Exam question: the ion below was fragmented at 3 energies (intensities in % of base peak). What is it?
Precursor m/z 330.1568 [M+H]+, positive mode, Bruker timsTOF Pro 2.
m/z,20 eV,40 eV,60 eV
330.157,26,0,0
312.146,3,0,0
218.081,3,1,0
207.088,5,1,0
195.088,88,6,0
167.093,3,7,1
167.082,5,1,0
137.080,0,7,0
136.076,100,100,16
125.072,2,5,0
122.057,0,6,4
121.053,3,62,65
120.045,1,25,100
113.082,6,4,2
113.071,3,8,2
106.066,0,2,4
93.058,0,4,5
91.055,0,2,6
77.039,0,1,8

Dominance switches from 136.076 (C8H10NO+) to 120.045 (C7H6NO+) across the collision energy range.
Fragments	195.088 C8H11N4O2+, 136.076 C8H10NO+, 121.053 C5H5N4+, 120.045 C7H6NO+
Formula	C16H19N5O3
Smiles	COc1ccccc1N1CC(C(=O)Nc2nnn(C)c2C)CC1=O
